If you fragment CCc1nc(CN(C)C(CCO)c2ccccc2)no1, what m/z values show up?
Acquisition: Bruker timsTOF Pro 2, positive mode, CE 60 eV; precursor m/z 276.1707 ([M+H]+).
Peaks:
MZ 65.039 INT 0.05;
MZ 77.039 INT 0.25;
MZ 79.054 INT 0.18;
MZ 91.055 INT 1.00;
MZ 103.054 INT 0.16;
MZ 105.070 INT 0.39;
MZ 115.055 INT 0.08;
MZ 117.071 INT 0.07
